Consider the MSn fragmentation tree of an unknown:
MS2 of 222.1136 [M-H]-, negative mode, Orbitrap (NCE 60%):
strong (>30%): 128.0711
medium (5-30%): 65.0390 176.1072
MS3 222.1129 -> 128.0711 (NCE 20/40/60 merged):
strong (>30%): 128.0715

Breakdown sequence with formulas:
C12H16NO3- -(C6H6O)-> C6H10NO2-
{"formula": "C12H17NO3", "smiles": "C1(C(=O)O)CCCCN1C(=O)C1CC=CC1"}
